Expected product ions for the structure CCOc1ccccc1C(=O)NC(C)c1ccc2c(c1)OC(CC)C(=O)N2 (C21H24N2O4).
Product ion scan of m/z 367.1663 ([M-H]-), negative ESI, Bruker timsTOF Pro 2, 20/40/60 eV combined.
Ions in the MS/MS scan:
93.034 <0.020> C6H5O-, 118.030 <0.037> C7H4NO-, 133.054 <0.119> C8H7NO-, 134.061 <0.238> C8H8NO-, 136.041 <0.150> C7H6NO2-, 144.046 <0.097> C9H6NO-, 174.093 <0.147> C11H12NO-, 202.088 <0.256> C12H12NO2-, 339.137 <0.194> C19H19N2O4-, 367.167 <1.000> C21H23N2O4-
CCS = 193.4
